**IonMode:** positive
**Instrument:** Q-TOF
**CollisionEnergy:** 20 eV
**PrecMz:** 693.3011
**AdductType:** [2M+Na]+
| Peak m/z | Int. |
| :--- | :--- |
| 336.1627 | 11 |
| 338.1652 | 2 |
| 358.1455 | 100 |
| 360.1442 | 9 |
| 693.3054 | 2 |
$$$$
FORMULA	C18H25NO3S
